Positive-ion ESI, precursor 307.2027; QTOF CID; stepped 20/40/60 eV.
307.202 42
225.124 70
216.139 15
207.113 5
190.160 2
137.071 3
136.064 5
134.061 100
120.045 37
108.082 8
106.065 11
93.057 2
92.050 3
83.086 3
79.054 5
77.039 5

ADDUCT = [M+H]+
NEUTRAL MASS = 306.1943
FORMULA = C17H26N2O3
PRECURSOR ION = C17H27N2O3+
GROUPS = amide, alcohol, aniline nitrogen, benzene ring
SMILES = CN(c1ccc(C(=O)NC(CO)CO)cc1)C1CCCCC1
